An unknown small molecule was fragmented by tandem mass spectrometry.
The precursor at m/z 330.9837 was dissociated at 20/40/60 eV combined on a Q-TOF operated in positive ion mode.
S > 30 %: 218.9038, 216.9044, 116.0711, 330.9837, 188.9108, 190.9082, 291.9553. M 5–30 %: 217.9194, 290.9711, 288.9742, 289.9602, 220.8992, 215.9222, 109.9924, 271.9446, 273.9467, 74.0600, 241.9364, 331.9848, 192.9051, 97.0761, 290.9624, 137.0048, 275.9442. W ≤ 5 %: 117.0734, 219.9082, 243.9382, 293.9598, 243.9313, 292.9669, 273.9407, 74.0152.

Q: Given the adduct [M+H]+, what is the neutral mass? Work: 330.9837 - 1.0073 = 329.9764 Da.
Allowing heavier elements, C12H12BrClN2O2 fits at -2.0 ppm (RDBE 7).
Key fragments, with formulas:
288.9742 C10H11BrClN2O+, loss of ketene (C2H2O)
216.9044 C7H3BrClO+, loss of C5H10N2O
215.9222 C7H4BrClN+, loss of C5H9NO2
188.9108 C6H3BrCl+, loss of C6H10N2O2
109.9924 C6H3Cl+, loss of C6H10BrN2O2
These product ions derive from CC(=O)N1CC(NC(=O)c2cccc(Br)c2Cl)C1, molecular formula C12H12BrClN2O2.
